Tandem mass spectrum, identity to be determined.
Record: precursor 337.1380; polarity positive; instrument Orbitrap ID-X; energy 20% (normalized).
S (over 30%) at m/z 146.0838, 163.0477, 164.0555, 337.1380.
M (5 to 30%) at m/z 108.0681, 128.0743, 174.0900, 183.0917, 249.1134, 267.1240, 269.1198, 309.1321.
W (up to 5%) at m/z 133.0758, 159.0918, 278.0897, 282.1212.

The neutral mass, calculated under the [M+H]+ assumption, is 337.1380 - 1.0073 = 336.1307 Da.
Q: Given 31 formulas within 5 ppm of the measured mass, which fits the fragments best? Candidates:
C15H15F3N6 -0.9 ppm, 94%
C10H21N6O5P -1.1 ppm, 84%
C12H16N8O4 +3.8 ppm, 80%
C12H16F4N6O -4.3 ppm, 86%
Chosen: C15H15F3N6. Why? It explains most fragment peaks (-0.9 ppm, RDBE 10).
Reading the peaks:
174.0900 C9H10N4+, loss of C6H6F3N2
164.0555 C6H7F3N2+, loss of C9H9N4
163.0477 C6H6F3N2+, loss of C9H10N4
Portions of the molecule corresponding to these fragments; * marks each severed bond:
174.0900 *n1cc(-c2cccc(NC)c2)nn1
164.0555 *Cc1cc(C(F)(F)F)nn1C
163.0477 *Cc1cc(C(F)(F)F)nn1C
Confirmed: CNc1cccc(-c2cn(Cc3cc(C(F)(F)F)nn3C)nn2)c1 (C15H15F3N6).
